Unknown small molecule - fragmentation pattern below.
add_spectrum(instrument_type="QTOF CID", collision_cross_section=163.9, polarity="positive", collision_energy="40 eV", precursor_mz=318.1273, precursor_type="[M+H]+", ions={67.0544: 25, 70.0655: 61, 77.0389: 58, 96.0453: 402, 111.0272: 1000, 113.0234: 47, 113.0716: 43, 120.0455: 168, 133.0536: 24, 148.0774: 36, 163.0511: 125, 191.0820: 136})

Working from [M+H]+: M = 318.1273 - 1.0073 = 317.1200 Da.
Accurate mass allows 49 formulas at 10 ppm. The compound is C16H19N3O2S (+0.7 ppm, 9 rings plus double bonds).
Fragment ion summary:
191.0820 C10H11N2O2+, loss of C6H9NS
163.0511 C8H7N2O2+, loss of C8H13NS
120.0455 C7H6NO+, loss of C9H14N2OS
111.0272 C6H7S+, loss of C10H13N3O2
96.0453 C5H6NO+, loss of C11H14N2OS
Cleaved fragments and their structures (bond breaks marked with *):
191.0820 *C(=O)N1CCC(Oc2cccnc2)C1
111.0272 *C(C)c1cccs1
96.0453 *Oc1cccnc1
Taken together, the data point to CC(NC(=O)N1CCC(Oc2cccnc2)C1)c1cccs1 (C16H19N3O2S).
